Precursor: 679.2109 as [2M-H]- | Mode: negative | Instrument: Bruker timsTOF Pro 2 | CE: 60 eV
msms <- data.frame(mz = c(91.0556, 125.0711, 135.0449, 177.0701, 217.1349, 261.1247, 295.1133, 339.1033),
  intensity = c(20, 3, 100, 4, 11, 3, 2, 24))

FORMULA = C15H20N2O5S
PRECURSOR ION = C30H39N4O10S2-
SMILES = c1cc(CC(=O)NCC2CCCN2S(C)(=O)=O)ccc1C(=O)O
